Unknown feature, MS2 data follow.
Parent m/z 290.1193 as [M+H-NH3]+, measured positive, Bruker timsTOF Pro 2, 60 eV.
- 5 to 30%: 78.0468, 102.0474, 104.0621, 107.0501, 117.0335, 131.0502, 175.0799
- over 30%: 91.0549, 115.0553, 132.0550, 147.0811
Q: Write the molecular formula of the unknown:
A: C16H19FN2O3
Q: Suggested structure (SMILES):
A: COc1ccc(C(=O)N2CC(F)CC2C(N)=O)cc1C1CC1
Q: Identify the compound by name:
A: (2S,4R)-1-(3-cyclopropyl-4-methoxybenzoyl)-4-fluoropyrrolidine-2-carboxamide
